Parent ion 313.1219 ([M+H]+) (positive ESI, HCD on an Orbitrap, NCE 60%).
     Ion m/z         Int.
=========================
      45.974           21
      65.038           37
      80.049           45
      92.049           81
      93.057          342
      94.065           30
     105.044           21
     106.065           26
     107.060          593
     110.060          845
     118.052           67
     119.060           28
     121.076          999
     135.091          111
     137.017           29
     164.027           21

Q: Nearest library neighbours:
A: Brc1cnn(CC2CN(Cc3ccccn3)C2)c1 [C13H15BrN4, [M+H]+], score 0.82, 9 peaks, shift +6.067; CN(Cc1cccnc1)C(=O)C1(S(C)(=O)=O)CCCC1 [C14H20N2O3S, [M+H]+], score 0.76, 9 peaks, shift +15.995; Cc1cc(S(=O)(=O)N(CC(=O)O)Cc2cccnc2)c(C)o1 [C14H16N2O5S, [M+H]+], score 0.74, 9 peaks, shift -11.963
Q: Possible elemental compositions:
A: C12H22F2N2OS2 (+1.5 ppm), C15H16N6S (-3.5 ppm), C9H21ClN6O2S (+3.5 ppm), C8H21N6O3PS (+4.1 ppm); 27 CHNOPSFCl formulas within 5 ppm
Q: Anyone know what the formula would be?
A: C15H16N6S
Q: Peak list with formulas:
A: 135.091 C8H11N2+, 121.076 C7H9N2+, 107.060 C6H7N2+, 94.065 C6H8N+, 93.057 C6H7N+, 92.049 C6H6N+, 80.049 C5H6N+
Q: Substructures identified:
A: secondary amine, thioether, benzene ring, pyridine
Q: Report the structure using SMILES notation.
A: c1ccc(-n2nnnc2SCCNCc2ccccn2)cc1
Q: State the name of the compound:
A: 2-(1-phenyltetrazol-5-yl)sulfanyl-N-(pyridin-2-ylmethyl)ethanamine
